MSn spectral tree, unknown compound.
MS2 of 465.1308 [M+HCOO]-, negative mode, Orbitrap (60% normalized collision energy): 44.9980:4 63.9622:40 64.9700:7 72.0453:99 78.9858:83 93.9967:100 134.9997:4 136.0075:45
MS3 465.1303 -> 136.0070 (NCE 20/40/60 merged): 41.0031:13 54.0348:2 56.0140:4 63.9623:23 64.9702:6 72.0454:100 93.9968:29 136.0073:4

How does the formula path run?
C19H24F3N2O6S- -(C16H18F3NO3)-> C3H6NO3S-
1. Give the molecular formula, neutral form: C18H23F3N2O4S
2. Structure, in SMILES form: CNC(=O)CS(=O)(=O)C1CCN(C(=O)CCc2ccc(C(F)(F)F)cc2)CC1
